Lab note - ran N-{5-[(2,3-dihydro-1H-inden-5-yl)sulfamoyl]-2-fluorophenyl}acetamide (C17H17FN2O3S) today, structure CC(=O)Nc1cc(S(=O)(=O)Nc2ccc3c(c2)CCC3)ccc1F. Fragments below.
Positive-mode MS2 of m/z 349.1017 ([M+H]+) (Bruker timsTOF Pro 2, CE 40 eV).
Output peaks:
big peaks:
132.0813 [C9H10N+],133.0887 [C9H11N+]
mid-size peaks:
105.0700 [C8H9+],106.0661,135.0690
small peaks:
115.0540 [C9H7+],117.0584,135.0661,141.0183,141.0218,143.0500,144.0802,146.0813,148.0795,149.0854,150.0972,159.1184
CCS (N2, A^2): 183.9
